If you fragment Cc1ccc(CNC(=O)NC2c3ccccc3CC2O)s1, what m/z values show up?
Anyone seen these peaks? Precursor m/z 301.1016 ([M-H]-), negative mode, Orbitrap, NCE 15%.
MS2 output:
88.040, 15; 130.066, 100; 148.076, 19; 152.017, 18; 283.090, 41; 301.100, 21
